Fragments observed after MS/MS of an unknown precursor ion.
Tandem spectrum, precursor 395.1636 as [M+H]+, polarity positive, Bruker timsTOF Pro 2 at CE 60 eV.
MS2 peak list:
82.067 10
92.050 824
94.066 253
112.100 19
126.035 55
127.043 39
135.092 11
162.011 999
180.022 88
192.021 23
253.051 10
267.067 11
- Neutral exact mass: 394.1560
- Precursor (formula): C22H24ClN4O+
- What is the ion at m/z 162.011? C9H5ClN+
- What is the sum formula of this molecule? C22H23ClN4O
- RDBE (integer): 13
- Resolved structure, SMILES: Clc1ccc2ccc(C(=O)N3CCC(CN(C)Cc4cccnc4)C3)nc2c1
- Annotated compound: {[1-(7-chloroquinoline-2-carbonyl)pyrrolidin-3-yl]methyl}(methyl)[(pyridin-3-yl)methyl]amine
